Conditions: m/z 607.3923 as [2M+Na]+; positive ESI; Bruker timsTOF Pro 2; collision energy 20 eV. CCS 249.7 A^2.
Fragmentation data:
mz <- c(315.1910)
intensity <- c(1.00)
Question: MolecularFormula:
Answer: C14H24N6O
Question: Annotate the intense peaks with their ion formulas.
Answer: 315.1910 C14H24N6NaO+
